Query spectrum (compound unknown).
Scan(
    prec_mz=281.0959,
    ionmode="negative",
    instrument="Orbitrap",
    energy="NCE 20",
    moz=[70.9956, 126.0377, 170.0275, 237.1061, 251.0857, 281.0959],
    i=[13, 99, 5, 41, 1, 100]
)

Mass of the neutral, [M-H]- basis: 281.0959 + 1.0073 = 282.1032 Da
Formula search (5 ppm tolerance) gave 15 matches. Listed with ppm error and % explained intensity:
C8H19ClN6OS +0.8 ppm, 73%
C12H20ClFO4 -0.8 ppm, 27%
C7H19N6O2PS +1.4 ppm, 73%
C11H20F2N2S2 -1.5 ppm, 71%
C13H18N2O3S -2.3 ppm, 100%
m/z 237.1061: C12H17N2OS- (C13H18N2O3S); unassigned (C8H19ClN6OS).
Selected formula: C13H18N2O3S (error -2.3 ppm, RDBE 6).
Product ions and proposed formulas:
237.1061 C12H17N2OS-, loss of carbon dioxide (CO2)
126.0377 C6H8NS-, loss of C7H9NO3
Suggested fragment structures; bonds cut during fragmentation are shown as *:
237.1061 *C1(C)CCN(C(=O)c2sc(CC)nc2C)C1
126.0377 *c1sc(CC)nc1C
Final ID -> CCc1nc(C)c(C(=O)N2CCC(C)(C(=O)O)C2)s1 | C13H18N2O3S
